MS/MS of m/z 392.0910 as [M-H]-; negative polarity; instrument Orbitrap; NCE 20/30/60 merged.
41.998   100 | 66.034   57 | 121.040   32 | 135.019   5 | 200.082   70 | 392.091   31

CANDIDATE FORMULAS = C18H12FN7O3 (-0.7 ppm), C18H17F6NS (-0.8 ppm), C12H26Cl2N3O5P (-1.1 ppm), C20H15F4NO3 (-1.3 ppm), C20H16ClN5O2 (-2.5 ppm); 80 CHNOPSFCl formulas within 5 ppm
FORMULA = C20H16ClN5O2
FRAGMENTS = 66.034 C4H4N-; 41.998 CNO-
SMILES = O=C(NCc1cccnc1)c1cccn1Cc1noc(-c2ccc(Cl)cc2)n1
NAME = 1-{[5-(4-CHLOROPHENYL)-1,2,4-OXADIAZOL-3-YL]METHYL}-N-[(PYRIDIN-3-YL)METHYL]-1H-PYRROLE-2-CARBOXAMIDE
